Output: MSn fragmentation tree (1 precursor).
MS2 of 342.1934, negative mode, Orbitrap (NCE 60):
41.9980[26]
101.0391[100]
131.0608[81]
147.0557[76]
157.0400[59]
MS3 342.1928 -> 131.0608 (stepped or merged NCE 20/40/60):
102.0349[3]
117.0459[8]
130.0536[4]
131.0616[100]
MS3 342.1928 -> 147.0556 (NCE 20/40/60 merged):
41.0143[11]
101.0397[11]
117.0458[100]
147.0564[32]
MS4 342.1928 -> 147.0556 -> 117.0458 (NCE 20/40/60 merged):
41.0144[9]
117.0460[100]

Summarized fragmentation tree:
C18H24N5O2- -(C10H17N3O2)-> C8H7N2-
C18H24N5O2- -(C10H17N3O)-> C8H7N2O- -(CH2O)-> C7H5N2-
Adduct	[M-H]-
Formula	C18H25N5O2
Smiles	CN(C)C(=O)N1CCN(C(=O)Cc2[nH]nc3ccccc23)C(C)(C)C1
